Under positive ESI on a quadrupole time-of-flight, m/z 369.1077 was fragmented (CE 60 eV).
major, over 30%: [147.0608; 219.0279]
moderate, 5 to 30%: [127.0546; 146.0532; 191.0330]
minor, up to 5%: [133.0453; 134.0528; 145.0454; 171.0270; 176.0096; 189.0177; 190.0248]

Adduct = [M+H]+
Formula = C20H17FN2O2S
Smiles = C1CN(C(=O)c2cc(-c3ccc(F)cc3)c(C)s2)c2cc(C)cnc2O1
